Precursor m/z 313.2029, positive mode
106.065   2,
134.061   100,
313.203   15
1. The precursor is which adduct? [M+H]+
2. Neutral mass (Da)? 312.1950
3. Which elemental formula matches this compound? C18H24N4O
4. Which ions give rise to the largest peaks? 134.061 C8H8NO+
5. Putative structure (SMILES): CC(C)(C)c1cc2n(n1)CCN(C(=O)CCc1ccccn1)C2
6. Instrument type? Bruker timsTOF Pro 2
7. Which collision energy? 20 eV
8. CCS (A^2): 187.1
